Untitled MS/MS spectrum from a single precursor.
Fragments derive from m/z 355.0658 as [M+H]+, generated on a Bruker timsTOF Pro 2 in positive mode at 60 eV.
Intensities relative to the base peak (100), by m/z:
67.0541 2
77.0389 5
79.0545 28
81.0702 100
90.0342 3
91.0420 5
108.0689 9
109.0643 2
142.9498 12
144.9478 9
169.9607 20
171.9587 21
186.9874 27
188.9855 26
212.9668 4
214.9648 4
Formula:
C15H19BrN2O3
Q: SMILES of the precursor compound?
COC(=O)C1CCCC(C(=O)Nc2ccc(Br)c(C)n2)C1
